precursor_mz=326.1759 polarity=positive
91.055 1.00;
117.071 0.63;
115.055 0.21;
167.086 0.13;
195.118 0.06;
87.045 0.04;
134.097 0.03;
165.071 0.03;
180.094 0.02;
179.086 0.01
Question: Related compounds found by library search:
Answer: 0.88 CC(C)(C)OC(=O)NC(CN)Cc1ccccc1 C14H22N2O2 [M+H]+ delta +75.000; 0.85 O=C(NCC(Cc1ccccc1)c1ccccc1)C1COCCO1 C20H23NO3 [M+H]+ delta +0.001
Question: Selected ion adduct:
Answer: [M+H]+
Question: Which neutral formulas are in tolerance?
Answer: C20H23NO3 (+2.6 ppm), C18H25F2NS (+3.2 ppm), C12H28ClN5OS (-5.2 ppm), C15H23F4NO2 (+6.6 ppm); 29 CHNOPSFCl formulas within 10 ppm
Question: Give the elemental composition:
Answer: C20H23NO3
Question: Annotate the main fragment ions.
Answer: 117.071 C9H9+; 115.055 C9H7+; 91.055 C7H7+
Question: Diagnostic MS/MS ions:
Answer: 91.055 = benzyl/tropylium
Question: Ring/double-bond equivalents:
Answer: 10
Question: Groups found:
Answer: amide, benzene ring
Question: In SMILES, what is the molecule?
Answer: CC(NC(=O)C1COCCO1)C(c1ccccc1)c1ccccc1
Question: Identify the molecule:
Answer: N-(1,1-diphenylpropan-2-yl)-1,4-dioxane-2-carboxamide
Question: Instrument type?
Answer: Bruker timsTOF Pro 2
Question: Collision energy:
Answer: 40 eV
Question: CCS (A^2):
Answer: 178.2
